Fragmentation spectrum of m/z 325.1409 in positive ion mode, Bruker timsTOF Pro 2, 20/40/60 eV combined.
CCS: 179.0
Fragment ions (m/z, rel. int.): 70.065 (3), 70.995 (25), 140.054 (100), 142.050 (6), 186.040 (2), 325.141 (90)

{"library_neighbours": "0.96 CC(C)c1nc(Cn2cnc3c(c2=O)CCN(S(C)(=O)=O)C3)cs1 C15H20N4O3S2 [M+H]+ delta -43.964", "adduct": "[M+H-H2O]+", "formula": "C16H26N2O2S2", "fragments": "140.054 C7H10NS+", "name": "N-(4-methylcyclohexyl)-2-{[2-(propan-2-yl)-1,3-thiazol-4-yl]methanesulfinyl}acetamide", "smiles": "CC1CCC(NC(=O)CS(=O)Cc2csc(C(C)C)n2)CC1"}
